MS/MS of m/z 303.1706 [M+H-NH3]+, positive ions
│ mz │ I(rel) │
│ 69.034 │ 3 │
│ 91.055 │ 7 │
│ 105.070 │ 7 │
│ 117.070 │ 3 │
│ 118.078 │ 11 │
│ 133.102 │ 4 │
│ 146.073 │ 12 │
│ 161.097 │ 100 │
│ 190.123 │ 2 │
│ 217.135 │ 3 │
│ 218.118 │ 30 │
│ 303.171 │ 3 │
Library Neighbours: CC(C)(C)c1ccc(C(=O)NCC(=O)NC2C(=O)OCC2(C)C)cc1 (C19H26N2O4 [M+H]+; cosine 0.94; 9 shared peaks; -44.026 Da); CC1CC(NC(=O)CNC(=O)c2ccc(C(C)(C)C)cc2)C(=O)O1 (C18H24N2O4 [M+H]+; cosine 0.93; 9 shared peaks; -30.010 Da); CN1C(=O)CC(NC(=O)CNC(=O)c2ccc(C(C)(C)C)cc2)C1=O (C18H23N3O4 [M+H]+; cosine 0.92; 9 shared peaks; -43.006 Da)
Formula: C17H25N3O3
Fragments: 218.118 C13H16NO2+, 217.135 C13H17N2O+, 161.097 C11H13O+, 146.073 C10H10O+, 133.102 C10H13+, 118.078 C9H10+
Smiles: CC(CC(N)=O)NC(=O)CNC(=O)c1ccc(C(C)(C)C)cc1
Instrument: Bruker timsTOF Pro 2
Collision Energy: 20/40/60 eV combined
Ccs: 181.3
